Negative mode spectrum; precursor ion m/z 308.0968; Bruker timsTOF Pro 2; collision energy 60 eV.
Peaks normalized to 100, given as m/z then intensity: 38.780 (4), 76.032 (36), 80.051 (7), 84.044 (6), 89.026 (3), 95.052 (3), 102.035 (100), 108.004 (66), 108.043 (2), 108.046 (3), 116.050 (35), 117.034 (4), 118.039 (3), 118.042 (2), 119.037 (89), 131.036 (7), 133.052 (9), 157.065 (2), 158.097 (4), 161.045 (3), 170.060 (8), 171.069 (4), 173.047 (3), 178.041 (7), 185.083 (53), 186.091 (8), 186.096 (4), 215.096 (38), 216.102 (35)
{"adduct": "[M-H]-", "formula": "C15H19NO4S", "smiles": "CSC1(CNC(=O)c2ccc(C(=O)O)cc2)CCOCC1"}
